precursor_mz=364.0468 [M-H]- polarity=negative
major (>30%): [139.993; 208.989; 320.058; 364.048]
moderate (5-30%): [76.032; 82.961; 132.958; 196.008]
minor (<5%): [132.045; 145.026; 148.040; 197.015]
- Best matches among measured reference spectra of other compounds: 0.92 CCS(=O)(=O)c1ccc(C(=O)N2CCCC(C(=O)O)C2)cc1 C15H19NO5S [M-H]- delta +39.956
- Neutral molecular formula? C14H14F3NO5S
- Proposed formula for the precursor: C14H13F3NO5S-
- Assigned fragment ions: 320.058 C13H13F3NO3S-, 139.993 C6H4O2S-, 132.958 CF3O2S-
- Structure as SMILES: c1cc(S(=O)(=O)C(F)(F)F)ccc1C(=O)N1CCCC(C(=O)O)C1
- Instrument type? Bruker timsTOF Pro 2
- Energy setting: 20/40/60 eV combined
- Collision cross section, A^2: 177.8
